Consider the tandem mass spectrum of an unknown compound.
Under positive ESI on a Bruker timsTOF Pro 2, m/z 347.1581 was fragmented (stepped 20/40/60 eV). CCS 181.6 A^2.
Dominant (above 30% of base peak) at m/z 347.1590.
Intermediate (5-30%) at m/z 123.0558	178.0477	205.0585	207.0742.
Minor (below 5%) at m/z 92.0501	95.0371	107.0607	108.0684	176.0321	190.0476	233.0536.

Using [M+H]+, the arithmetic 347.1581 - 1.0073 gives 346.1508 Da for M.
Candidate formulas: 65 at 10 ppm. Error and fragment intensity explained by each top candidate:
C16H21F3N2O3 +1.1 ppm, 100%
C14H18N8O3 +1.8 ppm, 100%
C13H22N4O7 +5.7 ppm, 100%
Equally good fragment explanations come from C16H21F3N2O3 and C14H18N8O3. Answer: C16H21F3N2O3, with +1.1 ppm error and RDBE 6.
Annotated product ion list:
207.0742 C8H10F3N2O+, loss of C8H12O2
205.0585 C8H8F3N2O+, loss of C8H14O2
178.0477 C7H7F3NO+, loss of C9H15NO2
176.0321 C7H5F3NO+, loss of C9H17NO2
123.0558 C6H7N2O+, loss of C10H15F3O2
The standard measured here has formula C16H21F3N2O3 and structure CCC1OCCCC1C(=O)NCc1ccncc1OCC(F)(F)F.
